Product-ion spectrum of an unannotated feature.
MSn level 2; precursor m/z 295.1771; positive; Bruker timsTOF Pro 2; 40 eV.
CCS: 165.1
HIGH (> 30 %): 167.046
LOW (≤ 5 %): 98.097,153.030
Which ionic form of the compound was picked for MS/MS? [M+H]+
Top-ranked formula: C14H22N4O3
Structural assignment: CNCC1CCN(C(=O)c2c(OC)ncnc2OC)CC1
Proposed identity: {[1-(4,6-dimethoxypyrimidine-5-carbonyl)piperidin-4-yl]methyl}(methyl)amine
